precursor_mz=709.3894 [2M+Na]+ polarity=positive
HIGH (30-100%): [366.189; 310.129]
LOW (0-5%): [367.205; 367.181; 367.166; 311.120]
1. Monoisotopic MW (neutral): 343.2008
2. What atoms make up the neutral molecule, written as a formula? C18H25N5O2
3. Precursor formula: C36H50N10NaO4+
4. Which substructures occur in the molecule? amide, pyridine, pyrimidine
5. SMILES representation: Cc1cc(CNC(=O)c2ccc(OC(C)(C)C)nc2)nc(N(C)C)n1
6. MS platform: Bruker timsTOF Pro 2
7. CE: 40 eV
8. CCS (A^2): 280.3
